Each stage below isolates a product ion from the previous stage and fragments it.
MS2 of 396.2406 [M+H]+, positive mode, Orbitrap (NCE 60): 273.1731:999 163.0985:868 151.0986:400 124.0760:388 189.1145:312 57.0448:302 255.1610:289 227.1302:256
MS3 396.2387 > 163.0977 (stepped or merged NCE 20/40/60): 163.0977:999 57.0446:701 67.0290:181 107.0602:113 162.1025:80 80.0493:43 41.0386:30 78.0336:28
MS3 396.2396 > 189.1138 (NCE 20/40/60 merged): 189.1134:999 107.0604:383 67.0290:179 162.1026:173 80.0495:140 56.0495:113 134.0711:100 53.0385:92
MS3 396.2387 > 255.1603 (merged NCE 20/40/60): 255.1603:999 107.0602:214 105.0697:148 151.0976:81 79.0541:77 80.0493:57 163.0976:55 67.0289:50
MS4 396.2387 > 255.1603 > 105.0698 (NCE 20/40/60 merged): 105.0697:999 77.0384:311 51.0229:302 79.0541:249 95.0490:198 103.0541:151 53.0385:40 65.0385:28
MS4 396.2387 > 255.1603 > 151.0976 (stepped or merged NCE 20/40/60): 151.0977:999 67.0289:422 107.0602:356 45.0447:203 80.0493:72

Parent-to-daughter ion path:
C22H30N5O2+ -(C14H19NO2)-> C8H11N4+
C22H30N5O2+ -(C12H17NO2)-> C10H13N4+
C22H30N5O2+ -(C7H11NO2)-> C15H19N4+ -(C7H10N4)-> C8H9+
C22H30N5O2+ -(C7H11NO2)-> C15H19N4+ -(C8H8)-> C7H11N4+
Question: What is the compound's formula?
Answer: C22H29N5O2
Question: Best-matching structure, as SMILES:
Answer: COc1cccc(NC(=O)CCC2CCN(c3cc(NC4CC4)ncn3)CC2)c1
